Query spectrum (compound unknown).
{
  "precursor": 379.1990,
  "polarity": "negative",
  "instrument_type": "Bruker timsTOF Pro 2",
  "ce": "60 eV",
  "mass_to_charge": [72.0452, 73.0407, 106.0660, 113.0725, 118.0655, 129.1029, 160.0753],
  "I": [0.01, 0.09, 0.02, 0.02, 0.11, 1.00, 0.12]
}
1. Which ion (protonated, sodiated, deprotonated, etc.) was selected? [M+HCOO]-
2. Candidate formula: C17H26N4O3
3. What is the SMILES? CC(=O)Nc1ccc(CCNC(=O)NCC(=O)NC(C)(C)C)cc1
4. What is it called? N-tert-butyl-2-({[2-(4-acetamidophenyl)ethyl]carbamoyl}amino)acetamide
